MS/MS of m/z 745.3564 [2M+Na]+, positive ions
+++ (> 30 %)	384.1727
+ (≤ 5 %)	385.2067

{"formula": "C19H27N3O2S", "instrument": "Bruker timsTOF Pro 2", "collision_energy": "40 eV", "ccs": "266.3"}
